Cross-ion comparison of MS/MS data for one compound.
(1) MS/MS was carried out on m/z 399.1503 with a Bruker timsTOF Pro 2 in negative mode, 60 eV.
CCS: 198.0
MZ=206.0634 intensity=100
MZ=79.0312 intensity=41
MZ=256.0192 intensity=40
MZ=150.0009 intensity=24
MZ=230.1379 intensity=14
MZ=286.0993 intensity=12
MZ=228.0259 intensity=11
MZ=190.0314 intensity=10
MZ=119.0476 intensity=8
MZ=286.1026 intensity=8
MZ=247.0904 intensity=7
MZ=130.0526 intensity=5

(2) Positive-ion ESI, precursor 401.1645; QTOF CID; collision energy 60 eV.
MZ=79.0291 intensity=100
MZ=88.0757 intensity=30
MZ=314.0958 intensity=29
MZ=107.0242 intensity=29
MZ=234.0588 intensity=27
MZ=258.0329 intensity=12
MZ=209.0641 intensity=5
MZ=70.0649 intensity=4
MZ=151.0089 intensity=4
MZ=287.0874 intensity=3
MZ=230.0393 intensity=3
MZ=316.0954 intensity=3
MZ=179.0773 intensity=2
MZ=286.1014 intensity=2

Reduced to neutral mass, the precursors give 400.1576 from 399.1503 as [M-H]-, 400.1572 from 401.1645 as [M+H]+.
What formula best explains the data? C20H24N4O3S
Q: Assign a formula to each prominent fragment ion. from the [M-H]- precursor, 286.1026 C15H16N3OS-; 256.0192 C12H6N3O2S-; 228.0259 C11H6N3OS-; 206.0634 C11H12NOS-; 79.0312 C4H3N2-
Give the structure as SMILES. CC1(C)CCc2c(sc(NC(=O)c3cnccn3)c2C(=O)N2CCOCC2)C1
